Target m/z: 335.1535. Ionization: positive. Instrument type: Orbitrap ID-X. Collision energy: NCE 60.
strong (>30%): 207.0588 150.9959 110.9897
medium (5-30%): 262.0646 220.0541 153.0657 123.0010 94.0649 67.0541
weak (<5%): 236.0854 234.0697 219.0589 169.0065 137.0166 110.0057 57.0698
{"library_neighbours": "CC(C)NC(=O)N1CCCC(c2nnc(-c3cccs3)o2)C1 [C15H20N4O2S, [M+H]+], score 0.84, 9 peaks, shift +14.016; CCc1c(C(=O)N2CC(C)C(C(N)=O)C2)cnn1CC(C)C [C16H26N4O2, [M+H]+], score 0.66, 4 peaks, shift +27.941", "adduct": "[M+H]+", "neutral_mass": "334.1463", "candidate_formulas": "C16H22N4O2S (-0.4 ppm), C14H16F2N8 (-1.1 ppm), C8H24ClFN8OS (-1.2 ppm), C16H19F5N2 (-1.8 ppm); 26 CHNOPSFCl formulas within 5 ppm", "formula": "C16H22N4O2S", "fragments": "262.0646 C12H12N3O2S+, 207.0588 C10H11N2OS+, 150.9959 C6H3N2OS+, 94.0649 C6H8N+, 67.0541 C5H7+", "diagnostic_ions": "57.0698 = butyl cation", "smiles": "CC(C)(C)NC(=O)N1CCCC(c2nnc(-c3ccsc3)o2)C1"}
